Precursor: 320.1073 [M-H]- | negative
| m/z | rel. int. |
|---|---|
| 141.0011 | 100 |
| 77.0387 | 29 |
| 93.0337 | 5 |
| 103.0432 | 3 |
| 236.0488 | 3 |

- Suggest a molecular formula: C15H19N3O3S
- Which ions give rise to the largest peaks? 141.0011 C6H5O2S-, 103.0432 C7H5N-, 77.0387 C6H5-
- What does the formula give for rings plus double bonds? 8
- Groups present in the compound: sulfonamide; benzene ring; pyrazole
- Identify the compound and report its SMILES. Cc1c(NS(=O)(=O)c2ccccc2)cnn1C1CCOCC1
- Instrument: Bruker timsTOF Pro 2
- Collision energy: 60 eV
- Collision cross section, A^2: 187.3
